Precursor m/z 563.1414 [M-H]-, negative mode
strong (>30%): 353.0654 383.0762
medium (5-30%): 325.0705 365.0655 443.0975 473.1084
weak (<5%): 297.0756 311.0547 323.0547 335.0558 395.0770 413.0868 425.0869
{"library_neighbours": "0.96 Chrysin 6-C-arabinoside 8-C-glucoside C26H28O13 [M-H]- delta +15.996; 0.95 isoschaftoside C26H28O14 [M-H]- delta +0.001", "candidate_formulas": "C29H35ClFO2PS2 (-0.3 ppm), C26H28O14 (+1.4 ppm), C16H26ClF4N10O4P (-2.5 ppm), C15H29F5N6O7S2 (+4.9 ppm); 382 CHNOPSFCl formulas within 5 ppm", "formula": "C26H28O14", "fragments": "473.1084 C23H21O11-; 443.0975 C22H19O10-; 383.0762 C20H15O8-; 353.0654 C19H13O7-; 325.0705 C18H13O6-", "np_class": "Shikimates and Phenylpropanoids > Flavonoids > Flavones", "smiles": "O=c1cc(-c2ccc(O)cc2)oc2c(C3OCC(O)C(O)C3O)c(O)c(C3OC(CO)C(O)C(O)C3O)c(O)c12", "name": "Vicenin 3", "reported_from": "Passiflora incarnata, Vitex polygama, Vitex lucens, Viola philippica and 39 more", "instrument": "Orbitrap ID-X", "collision_energy": "NCE 45"}
